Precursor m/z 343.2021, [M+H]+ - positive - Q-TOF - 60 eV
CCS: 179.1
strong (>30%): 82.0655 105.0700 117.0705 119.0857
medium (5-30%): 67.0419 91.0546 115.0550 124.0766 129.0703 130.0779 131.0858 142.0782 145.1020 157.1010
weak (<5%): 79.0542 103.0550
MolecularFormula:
C20H26N2O3
Deduced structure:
Cc1ccc(C2(C(=O)NC(C)c3c(C)noc3C)CCOCC2)cc1
